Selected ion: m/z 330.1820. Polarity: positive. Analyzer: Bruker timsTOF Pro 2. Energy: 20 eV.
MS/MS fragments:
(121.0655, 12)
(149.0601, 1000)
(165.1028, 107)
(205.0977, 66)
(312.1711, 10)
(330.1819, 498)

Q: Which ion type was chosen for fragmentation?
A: [M+H]+
Q: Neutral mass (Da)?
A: 329.1739
Q: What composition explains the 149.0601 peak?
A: C9H9O2+
Q: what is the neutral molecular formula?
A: C18H23N3O3
Q: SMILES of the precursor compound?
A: COc1cc(C(=O)NC2CCC(Cc3nnc(C)o3)C2)ccc1C
